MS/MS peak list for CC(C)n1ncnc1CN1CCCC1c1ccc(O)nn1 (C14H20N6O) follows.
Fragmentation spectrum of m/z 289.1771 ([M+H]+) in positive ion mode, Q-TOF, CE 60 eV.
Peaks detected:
m/z=77.039, y=8 | m/z=82.041, y=7 | m/z=82.066, y=13 | m/z=91.055, y=4 | m/z=92.050, y=4 | m/z=94.066, y=12 | m/z=97.040, y=7 | m/z=104.050, y=10 | m/z=106.052, y=6 | m/z=109.041, y=5 | m/z=119.061, y=7 | m/z=120.057, y=6 | m/z=121.077, y=6 | m/z=123.056, y=9 | m/z=134.048, y=81 | m/z=147.056, y=100 | m/z=149.072, y=78 | m/z=150.069, y=11
Ion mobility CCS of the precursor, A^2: 164.9
